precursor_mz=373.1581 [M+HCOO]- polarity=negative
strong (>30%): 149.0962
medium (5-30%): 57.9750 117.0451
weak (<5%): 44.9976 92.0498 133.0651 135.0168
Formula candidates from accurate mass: C18H26ClFO2 (-1.9 ppm), C11H23ClF2N6O (+2.8 ppm), C19H24N2OS (-3.2 ppm); 22 CHNOPSFCl formulas within 5 ppm
Which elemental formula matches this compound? C19H24N2OS
Major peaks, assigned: 149.0962 C10H13O-; 57.9750 CNS-
What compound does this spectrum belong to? 1-[2-(4-tert-butylphenoxy)ethyl]-3-phenylthiourea
Proposed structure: CC(C)(C)c1ccc(OCCNC(=S)Nc2ccccc2)cc1
Instrument: Orbitrap ID-X
CE: 60% (normalized)
